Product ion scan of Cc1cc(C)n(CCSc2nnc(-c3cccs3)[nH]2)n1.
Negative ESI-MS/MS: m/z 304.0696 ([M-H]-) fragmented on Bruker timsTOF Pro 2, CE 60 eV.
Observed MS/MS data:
81.975   0.03;
82.996   0.06 [C4H3S-];
94.996   0.10;
95.061   1.00 [C5H7N2-];
107.991   0.04;
118.984   0.04;
120.998   0.26 [C6H3NS-];
150.013   0.47 [C6H4N3S-];
151.963   0.45;
152.971   0.10;
181.985   0.41 [C6H4N3S2-]
Ion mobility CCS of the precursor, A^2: 174.0
